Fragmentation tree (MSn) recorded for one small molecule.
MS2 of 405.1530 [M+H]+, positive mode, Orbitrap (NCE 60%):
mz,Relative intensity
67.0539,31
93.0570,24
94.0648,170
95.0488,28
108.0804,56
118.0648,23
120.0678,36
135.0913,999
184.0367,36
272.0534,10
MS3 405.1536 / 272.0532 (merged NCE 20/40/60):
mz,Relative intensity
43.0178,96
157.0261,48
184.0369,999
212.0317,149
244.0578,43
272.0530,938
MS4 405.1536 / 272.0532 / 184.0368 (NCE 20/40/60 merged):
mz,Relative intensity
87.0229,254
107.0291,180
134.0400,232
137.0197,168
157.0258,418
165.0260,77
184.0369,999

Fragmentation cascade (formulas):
C20H20F3N4O2+, minus C5H12FN3 gives C15H8F2NO2+
Formula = C20H19F3N4O2
Smiles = Cc1oc(-c2cccc(C(F)(F)F)c2)nc1C(=O)NC1CCCc2nn(C)cc21
